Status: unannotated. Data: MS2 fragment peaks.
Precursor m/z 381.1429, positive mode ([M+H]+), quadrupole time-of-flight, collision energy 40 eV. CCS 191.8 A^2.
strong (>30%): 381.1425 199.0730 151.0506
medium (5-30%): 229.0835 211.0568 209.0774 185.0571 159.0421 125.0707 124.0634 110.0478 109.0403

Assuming [M+H]+, subtracting the adduct gives 381.1429 - 1.0073 = 380.1356 Da for the neutral.
Against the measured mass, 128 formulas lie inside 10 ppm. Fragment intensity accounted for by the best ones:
C14H17FN8O4 -0.1 ppm, 100%
C15H21N6O4P -1.5 ppm, 100%
C16H21ClN6O3 -2.0 ppm, 100%
C19H19F3N2O3 +2.2 ppm, 100%
C17H16N8O3 +2.9 ppm, 100%
Fragment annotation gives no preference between C19H19F3N2O3 and C17H16N8O3; C19H19F3N2O3 is the formula (+2.2 ppm, RDBE 10).
Consistent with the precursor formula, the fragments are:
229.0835 C12H12F3O+, loss of C7H8N2O2
209.0774 C12H11F2O+, loss of C7H9FN2O2
199.0730 C11H10F3+, loss of C8H10N2O3
159.0421 C8H6F3+, loss of C11H14N2O3
151.0506 C7H7N2O2+, loss of C12H13F3O
125.0707 C6H9N2O+, loss of C13H11F3O2
124.0634 C6H8N2O+, loss of C13H12F3O2
Fragments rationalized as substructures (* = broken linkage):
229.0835 *C1(c2cccc(C(F)(F)F)c2)CCOCC1
151.0506 *C(=O)Nc1ccc(OC)nc1
125.0707 *Nc1ccc(OC)nc1
124.0634 *Nc1ccc(OC)nc1
So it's COc1ccc(NC(=O)C2(c3cccc(C(F)(F)F)c3)CCOCC2)cn1, which fits C19H19F3N2O3.
